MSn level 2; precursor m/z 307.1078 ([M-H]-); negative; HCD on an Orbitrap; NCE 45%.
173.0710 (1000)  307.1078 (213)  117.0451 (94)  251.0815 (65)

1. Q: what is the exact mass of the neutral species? 308.1161
2. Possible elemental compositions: C12H17N6O2P (+0.1 ppm), C18H16N2O3 (-3.3 ppm), C12H21ClN2O5 (+3.8 ppm), C11H21N2O6P (+4.4 ppm), C11H21F4O3P (-4.4 ppm); 22 CHNOPSFCl formulas within 5 ppm
3. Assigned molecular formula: C18H16N2O3
4. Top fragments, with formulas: 251.0815 C15H11N2O2-
5. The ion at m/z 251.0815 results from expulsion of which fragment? C3H4O
6. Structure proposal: c1ccc2c(=O)oc(-c3ccc(NC(=O)CC)cc3)nc2c1C
